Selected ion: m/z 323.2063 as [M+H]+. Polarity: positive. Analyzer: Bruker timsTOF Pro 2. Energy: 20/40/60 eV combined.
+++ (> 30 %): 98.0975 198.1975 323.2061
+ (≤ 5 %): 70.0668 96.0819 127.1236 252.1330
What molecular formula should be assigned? C14H25F3N4O. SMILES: N(CC(F)(F)F)C(=O)N(C)C1CCN(C2CCN(C)CC2)C1.
